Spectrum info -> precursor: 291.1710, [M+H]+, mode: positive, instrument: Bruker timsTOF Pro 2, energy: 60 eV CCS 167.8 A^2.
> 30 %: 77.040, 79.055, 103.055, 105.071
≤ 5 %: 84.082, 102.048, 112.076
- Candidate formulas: C16H22N2O3 (+2.3 ppm), C11H23ClN6O (+5.3 ppm), C9H19FN8O2 (+7.7 ppm), C16H25ClF2 (+8.4 ppm), C13H26N2O3S (-9.3 ppm); 14 CHNOPSFCl formulas within 10 ppm
- Molecular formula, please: C16H22N2O3
- List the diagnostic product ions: 77.040 = phenyl
- RDBE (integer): 7
- SMILES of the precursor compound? CC1CN(C(=O)COCCc2ccccc2)CC1C(N)=O
- Common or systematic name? (3S,4S)-4-methyl-1-[2-(2-phenylethoxy)acetyl]pyrrolidine-3-carboxamide
